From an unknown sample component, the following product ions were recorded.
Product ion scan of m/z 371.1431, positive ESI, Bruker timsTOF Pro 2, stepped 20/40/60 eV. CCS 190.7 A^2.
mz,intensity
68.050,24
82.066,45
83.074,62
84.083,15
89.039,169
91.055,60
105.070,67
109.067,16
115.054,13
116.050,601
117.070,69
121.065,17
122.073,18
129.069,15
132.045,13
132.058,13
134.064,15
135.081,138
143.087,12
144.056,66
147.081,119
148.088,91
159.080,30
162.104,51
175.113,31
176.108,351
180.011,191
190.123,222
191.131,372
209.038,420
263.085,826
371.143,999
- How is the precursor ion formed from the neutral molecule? [M+H]+
- Calc. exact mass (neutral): 370.1351
- Identify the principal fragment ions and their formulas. 263.085 C13H15N2O2S+, 209.038 C9H9N2O2S+, 191.131 C12H17NO+, 176.108 C11H14NO+, 116.050 C8H6N+
- What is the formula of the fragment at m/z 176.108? C11H14NO+
- Neutral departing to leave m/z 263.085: C7H8O
- Which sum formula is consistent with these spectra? C20H22N2O3S
- Putative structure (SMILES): COc1cccc(C2CCN(S(=O)(=O)c3ccc(C#N)cc3C)CC2)c1
